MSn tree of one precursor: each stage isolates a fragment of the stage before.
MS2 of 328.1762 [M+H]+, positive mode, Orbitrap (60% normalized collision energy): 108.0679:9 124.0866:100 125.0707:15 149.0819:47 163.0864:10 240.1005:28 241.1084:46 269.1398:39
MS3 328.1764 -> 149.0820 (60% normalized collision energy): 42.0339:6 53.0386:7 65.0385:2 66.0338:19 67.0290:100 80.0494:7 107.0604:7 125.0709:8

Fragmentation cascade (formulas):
C17H22N5O2+ -(C10H13NO2)-> C7H9N4+
Formula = C17H21N5O2
Smiles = CCOc1ccc(NC(=NC(C)=O)Nc2nc(C)cc(C)n2)cc1
